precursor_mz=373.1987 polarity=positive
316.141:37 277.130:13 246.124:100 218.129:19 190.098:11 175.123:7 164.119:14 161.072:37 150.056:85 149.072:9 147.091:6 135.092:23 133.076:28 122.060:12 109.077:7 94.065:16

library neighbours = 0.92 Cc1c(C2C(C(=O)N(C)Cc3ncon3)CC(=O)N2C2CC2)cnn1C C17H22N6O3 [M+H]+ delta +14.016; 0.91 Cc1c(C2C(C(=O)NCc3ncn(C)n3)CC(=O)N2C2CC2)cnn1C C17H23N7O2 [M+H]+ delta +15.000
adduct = [M+H]+
candidate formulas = C18H24N6O3 (+1.2 ppm), C23H29FOS (-2.4 ppm), C17H31ClF2O4 (+9.5 ppm); 69 CHNOPSFCl formulas within 10 ppm
formula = C18H24N6O3
precursor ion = C18H25N6O3+
fragments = 316.141 C15H18N5O3+; 246.124 C13H16N3O2+; 161.072 C9H9N2O+; 150.056 C8H8NO2+; 133.076 C8H9N2+
groups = amide; lactam; pyrazole
smiles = CCc1nnc(CNC(=O)C2CC(=O)N(C3CC3)C2c2cnn(C)c2C)o1
instrument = Bruker timsTOF Pro 2
collision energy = 20/40/60 eV combined
ccs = 187.8
